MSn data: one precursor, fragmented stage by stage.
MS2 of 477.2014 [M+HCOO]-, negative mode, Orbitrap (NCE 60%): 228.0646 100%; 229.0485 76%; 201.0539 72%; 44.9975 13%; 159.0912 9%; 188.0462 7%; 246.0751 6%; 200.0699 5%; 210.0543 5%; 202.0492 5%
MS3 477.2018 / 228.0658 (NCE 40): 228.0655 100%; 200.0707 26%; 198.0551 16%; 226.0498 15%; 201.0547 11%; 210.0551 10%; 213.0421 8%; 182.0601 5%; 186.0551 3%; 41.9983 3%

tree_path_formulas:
C27H29N2O6-, minus C14H19NO3 gives C13H10NO3-
Q: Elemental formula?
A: C26H28N2O4
Q: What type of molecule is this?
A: Phenylpropanoids and polyketides / Coumarins and derivatives
Q: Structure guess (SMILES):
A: Cc1cc(=O)oc2cc(OC(C)C)c(CCC(=O)NCCc3c[nH]c4ccccc34)cc12
